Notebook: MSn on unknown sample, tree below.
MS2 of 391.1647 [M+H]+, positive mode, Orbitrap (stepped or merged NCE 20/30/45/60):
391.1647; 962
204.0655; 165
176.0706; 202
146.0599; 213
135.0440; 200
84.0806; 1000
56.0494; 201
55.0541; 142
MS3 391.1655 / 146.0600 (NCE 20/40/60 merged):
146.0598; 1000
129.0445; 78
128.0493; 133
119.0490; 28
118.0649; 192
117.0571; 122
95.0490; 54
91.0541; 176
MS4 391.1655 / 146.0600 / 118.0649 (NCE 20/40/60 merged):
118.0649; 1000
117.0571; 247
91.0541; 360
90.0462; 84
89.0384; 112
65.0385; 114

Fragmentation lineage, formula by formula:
C23H23N2O4+, minus C14H15NO3 gives C9H8NO+, minus CO gives C8H8N+
Q: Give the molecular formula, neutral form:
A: C23H22N2O4
Q: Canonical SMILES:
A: C(C(=O)N1CCC(Oc2cccc3cccnc23)CC1)c1ccc2c(c1)OCO2
